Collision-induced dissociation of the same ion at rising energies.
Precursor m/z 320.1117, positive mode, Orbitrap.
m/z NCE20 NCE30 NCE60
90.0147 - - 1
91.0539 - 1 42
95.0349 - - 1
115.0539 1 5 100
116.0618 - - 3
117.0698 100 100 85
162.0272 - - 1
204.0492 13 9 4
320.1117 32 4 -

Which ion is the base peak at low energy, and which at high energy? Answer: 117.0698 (C9H9+) and 115.0539 (C9H7+), respectively.
In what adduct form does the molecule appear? [M+H]+. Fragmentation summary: 204.0492 C6H5F3N5+; 117.0698 C9H9+; 115.0539 C9H7+; 91.0539 C7H7+. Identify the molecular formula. C15H12F3N5. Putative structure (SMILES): n1cnn2c(NCC3Cc4ccccc43)cc(C(F)(F)F)nc12. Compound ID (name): N-({bicyclo[4.2.0]octa-1,3,5-trien-7-yl}methyl)-5-(trifluoromethyl)-[1,2,4]triazolo[1,5-a]pyrimidin-7-amine.
